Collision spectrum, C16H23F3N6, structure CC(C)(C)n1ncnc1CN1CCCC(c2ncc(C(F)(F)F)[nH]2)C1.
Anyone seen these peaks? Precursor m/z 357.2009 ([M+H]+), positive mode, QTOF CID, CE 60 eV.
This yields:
mzs = [96.0818,143.0421,163.0486,169.0580,189.0642,204.0753,212.1002,232.1067]
intensities = [0.172,0.299,1.000,0.082,0.240,0.061,0.060,0.435]
assignment = ["C6H10N+","C6H5F2N2+","C6H6F3N2+","C8H7F2N2+","C8H8F3N2+","C8H9F3N3+","C10H12F2N3+","C10H13F3N3+"]
Ion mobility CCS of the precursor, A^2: 178.1
